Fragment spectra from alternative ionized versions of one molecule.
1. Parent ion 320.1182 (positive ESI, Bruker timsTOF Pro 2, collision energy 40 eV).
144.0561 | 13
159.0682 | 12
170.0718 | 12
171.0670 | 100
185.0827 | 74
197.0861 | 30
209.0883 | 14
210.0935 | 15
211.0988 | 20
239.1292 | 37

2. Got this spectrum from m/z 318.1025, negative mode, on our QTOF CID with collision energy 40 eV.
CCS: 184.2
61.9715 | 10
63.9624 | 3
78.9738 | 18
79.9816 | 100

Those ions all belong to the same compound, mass 319.1109 from 320.1182 as [M+H]+; 319.1098 from 318.1025 as [M-H]-.
Which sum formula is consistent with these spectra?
C14H17N5O2S
Fragment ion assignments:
from the [M-H]- precursor, 79.9816 H2NO2S-; 78.9738 HNO2S-; 63.9624 O2S-; 61.9715 NOS-
Tentative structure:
N#Cc1c(N2CCC(CS(N)(=O)=O)CC2)nc2ccccn12
